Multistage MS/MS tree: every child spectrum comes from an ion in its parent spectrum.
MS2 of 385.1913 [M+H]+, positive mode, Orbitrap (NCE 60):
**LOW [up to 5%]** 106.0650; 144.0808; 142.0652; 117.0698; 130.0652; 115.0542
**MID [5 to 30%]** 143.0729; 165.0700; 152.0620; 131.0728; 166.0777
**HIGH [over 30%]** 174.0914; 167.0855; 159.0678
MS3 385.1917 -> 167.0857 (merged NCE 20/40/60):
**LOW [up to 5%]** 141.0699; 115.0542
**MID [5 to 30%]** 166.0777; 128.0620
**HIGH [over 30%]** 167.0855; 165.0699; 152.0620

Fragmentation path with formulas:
C25H25N2O2+ -(C12H14N2O2)-> C13H11+
1. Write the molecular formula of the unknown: C25H24N2O2
2. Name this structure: N-[2-(5-methoxy-1H-indol-3-yl)ethyl]-2,2-diphenylacetamide
3. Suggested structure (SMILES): COc1ccc2[nH]cc(CCNC(=O)C(c3ccccc3)c3ccccc3)c2c1
